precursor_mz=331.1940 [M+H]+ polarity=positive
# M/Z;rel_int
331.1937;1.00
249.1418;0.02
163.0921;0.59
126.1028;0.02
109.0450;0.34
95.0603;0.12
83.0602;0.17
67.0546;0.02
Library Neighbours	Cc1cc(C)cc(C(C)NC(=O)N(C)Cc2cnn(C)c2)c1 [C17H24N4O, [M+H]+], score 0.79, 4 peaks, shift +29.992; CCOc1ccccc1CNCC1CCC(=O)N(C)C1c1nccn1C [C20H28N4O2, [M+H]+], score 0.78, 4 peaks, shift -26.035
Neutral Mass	330.1856
Formula	C18H23FN4O
Precursor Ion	C18H24FN4O+
Fragments	163.0921 C11H12F+, 109.0450 C7H6F+, 95.0603 C5H7N2+, 83.0602 C4H7N2+
Smiles	c1cc(C(NC(=O)N(C)Cc2cnn(C)c2)C2CCC2)ccc1F
Instrument	Bruker timsTOF Pro 2
Collision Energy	20 eV
Ccs	177.9
